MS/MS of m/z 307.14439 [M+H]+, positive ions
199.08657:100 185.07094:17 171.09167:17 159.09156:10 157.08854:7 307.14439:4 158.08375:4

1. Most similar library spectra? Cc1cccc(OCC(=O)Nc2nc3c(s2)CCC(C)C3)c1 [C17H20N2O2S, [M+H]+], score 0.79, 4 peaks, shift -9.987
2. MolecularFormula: C19H18N2O2
3. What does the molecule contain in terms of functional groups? amide, benzene ring, pyridine
4. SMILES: Cc1cccc(OCC(=O)Nc2cccc3nc(C)ccc23)c1
5. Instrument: Orbitrap ID-X
6. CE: NCE 45
